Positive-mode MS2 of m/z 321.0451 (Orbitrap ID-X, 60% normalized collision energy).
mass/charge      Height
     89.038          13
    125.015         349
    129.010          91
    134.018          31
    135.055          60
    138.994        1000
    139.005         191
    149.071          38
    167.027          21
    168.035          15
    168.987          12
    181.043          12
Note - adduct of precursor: [M+H]+. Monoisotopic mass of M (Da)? 320.0386. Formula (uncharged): C15H13ClN2O2S. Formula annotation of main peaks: 138.994 C7H4ClO+; 135.055 C7H7N2O+; 134.018 C8H6S+; 125.015 C7H6Cl+. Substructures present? ketone; thioether; benzene ring; pyrimidine; aryl chloride. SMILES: O=C(CSc1nc(=O)[nH]c2c1CCC2)c1ccc(Cl)cc1.
